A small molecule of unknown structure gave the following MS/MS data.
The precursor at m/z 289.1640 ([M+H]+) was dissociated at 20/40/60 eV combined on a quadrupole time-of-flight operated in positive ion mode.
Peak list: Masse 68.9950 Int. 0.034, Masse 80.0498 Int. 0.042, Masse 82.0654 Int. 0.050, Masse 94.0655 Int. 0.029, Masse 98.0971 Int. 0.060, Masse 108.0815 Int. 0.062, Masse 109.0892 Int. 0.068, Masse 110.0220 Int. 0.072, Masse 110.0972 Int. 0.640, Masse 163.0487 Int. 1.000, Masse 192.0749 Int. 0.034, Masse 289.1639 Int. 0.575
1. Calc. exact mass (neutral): 288.1562
2. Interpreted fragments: 192.0749 C7H9F3N3+; 163.0487 C6H6F3N2+; 110.0972 C7H12N+; 108.0815 C7H10N+; 98.0971 C6H12N+; 82.0654 C5H8N+; 80.0498 C5H6N+; 68.9950 CF3+
3. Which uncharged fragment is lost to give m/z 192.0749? C6H11N
4. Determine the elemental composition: C13H19F3N4
5. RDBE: 5
6. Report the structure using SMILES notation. Cn1nc(C(F)(F)F)cc1CN1CCC2(CCCN2)C1
